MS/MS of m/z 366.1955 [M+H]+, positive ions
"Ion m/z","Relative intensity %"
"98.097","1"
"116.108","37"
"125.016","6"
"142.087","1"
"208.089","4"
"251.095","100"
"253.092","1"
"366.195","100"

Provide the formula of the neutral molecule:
C19H28ClN3O2
Which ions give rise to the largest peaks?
251.095 C13H16ClN2O+, 208.089 C12H15ClN+, 125.016 C7H6Cl+, 116.108 C6H14NO+
From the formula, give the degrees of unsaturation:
7
Tentative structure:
CC(O)C1CCN(C(=O)NC2CCN(Cc3ccc(Cl)cc3)CC2)C1
Which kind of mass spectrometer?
Bruker timsTOF Pro 2
Energy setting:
20 eV
